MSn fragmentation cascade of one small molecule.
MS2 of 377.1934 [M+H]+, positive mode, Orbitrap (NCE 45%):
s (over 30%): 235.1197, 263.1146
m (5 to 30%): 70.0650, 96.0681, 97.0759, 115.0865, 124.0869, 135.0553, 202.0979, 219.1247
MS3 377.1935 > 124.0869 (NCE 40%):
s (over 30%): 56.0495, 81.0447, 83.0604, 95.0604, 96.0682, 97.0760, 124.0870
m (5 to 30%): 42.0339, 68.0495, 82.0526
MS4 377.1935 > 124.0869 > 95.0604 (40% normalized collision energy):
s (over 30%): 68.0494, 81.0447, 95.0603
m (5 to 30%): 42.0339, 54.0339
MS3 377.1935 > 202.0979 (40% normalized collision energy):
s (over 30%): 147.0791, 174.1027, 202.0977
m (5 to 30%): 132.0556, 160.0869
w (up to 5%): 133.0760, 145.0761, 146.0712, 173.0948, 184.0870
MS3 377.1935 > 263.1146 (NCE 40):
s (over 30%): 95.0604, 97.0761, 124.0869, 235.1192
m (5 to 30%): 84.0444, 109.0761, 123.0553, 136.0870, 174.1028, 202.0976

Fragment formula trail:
C17H25N6O4+ -(C11H15N3O4)-> C6H10N3+ -(CH3N)-> C5H7N2+
C17H25N6O4+ -(C6H13N3O3)-> C11H12N3O+
C17H25N6O4+ -(C5H10N2O)-> C12H15N4O3+
1. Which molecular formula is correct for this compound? C17H24N6O4
2. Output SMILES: NC(=O)C1CCCN1C(=O)C(Cc1cncn1C)NC(=O)C1CCC(=O)N1
